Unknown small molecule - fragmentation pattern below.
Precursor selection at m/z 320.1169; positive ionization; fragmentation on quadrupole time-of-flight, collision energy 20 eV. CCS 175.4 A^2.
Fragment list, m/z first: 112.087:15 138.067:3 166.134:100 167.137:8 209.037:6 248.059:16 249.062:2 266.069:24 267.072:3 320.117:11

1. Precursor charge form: [M+H]+
2. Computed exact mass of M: 319.1088
3. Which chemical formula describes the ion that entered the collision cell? C16H19ClN3O2+
4. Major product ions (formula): 266.069 C12H13ClN3O2+, 248.059 C12H11ClN3O+, 209.037 C11H10ClO2+, 112.087 C5H10N3+
5. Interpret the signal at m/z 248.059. C12H11ClN3O+
6. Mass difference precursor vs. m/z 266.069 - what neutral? C4H6
7. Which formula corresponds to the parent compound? C16H18ClN3O2
8. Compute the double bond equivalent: 9
9. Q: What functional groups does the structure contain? amide; benzene ring; pyrazole; aryl chloride
10. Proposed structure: Cc1n[nH]c(NC(=O)c2c(Cl)cccc2OCC2CC2)c1C
